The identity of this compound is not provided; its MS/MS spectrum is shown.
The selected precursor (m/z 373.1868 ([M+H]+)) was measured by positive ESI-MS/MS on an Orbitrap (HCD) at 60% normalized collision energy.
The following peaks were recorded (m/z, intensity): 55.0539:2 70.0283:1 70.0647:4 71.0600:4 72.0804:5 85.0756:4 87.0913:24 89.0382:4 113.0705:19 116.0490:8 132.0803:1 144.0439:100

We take [M+H]+, so the intact neutral weighs 373.1868 - 1.0073 = 372.1795 Da.
For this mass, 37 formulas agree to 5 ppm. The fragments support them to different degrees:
C17H26F2N4OS 0.0 ppm, 100%
C19H24N4O4 -0.6 ppm, 100%
C13H25N8O3P +2.2 ppm, 100%
C12H24N10O2S -2.5 ppm, 100%
C12H21FN10O3 +3.5 ppm, 100%
Coverage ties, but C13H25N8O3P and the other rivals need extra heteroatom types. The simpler C19H24N4O4 is right (-0.6 ppm; RDBE 10).
Fragment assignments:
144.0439 C9H6NO+, loss of C10H19N3O3
116.0490 C8H6N+, loss of C11H19N3O4
113.0705 C5H9N2O+, loss of C14H16N2O3
87.0913 C4H11N2+, loss of C15H14N2O4
85.0756 C4H9N2+, loss of C15H16N2O4
72.0804 C4H10N+, loss of C15H15N3O4; valine immonium
70.0647 C4H8N+, loss of C15H17N3O4
Verdict: CC(C)C(NC(=O)N1CCN(C(=O)c2cc3ccccc3[nH]2)CC1)C(=O)O (formula C19H24N4O4).
